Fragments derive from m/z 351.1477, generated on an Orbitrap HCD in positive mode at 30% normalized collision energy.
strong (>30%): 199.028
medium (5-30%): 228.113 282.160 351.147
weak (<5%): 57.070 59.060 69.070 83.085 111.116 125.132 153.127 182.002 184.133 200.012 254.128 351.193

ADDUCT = [M+H]+
FORMULA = C16H22N4O3S
SMILES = CC1(C)CCCCC1CC(=O)NS(=O)(=O)c1ccc2n[nH]nc2c1
